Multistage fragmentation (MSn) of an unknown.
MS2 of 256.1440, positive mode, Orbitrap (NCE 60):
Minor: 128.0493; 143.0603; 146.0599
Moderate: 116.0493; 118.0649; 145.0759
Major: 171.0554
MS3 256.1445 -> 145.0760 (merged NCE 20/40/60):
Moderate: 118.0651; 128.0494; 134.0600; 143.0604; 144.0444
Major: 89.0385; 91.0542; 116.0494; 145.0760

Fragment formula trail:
C15H18N3O+ -(C6H9NO)-> C9H9N2+
- Precursor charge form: [M+H]+
- Write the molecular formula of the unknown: C15H17N3O
- 2D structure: O=C(Nc1cnc2ccccc2c1)NC1CCCC1
